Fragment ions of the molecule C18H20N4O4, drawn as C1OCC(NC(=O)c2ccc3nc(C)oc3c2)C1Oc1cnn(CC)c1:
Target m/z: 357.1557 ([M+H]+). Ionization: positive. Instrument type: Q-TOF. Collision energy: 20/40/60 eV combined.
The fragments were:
160.0402  100 / 104.0499  21 / 357.1562  9 / 77.0391  6 / 132.0448  3 / 181.0973  2
Ion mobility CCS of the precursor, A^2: 187.3
